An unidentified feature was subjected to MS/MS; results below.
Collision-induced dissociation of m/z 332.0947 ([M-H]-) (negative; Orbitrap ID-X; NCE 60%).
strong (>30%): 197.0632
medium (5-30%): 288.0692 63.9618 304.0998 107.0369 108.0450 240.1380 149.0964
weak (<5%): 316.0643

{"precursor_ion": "C17H18NO4S-", "formula": "C17H19NO4S", "groups": "aniline nitrogen; sulfonamide; benzene ring", "smiles": "CC(C)(C)c1ccc(S(=O)(=O)Nc2ccc3c(c2)OCO3)cc1"}
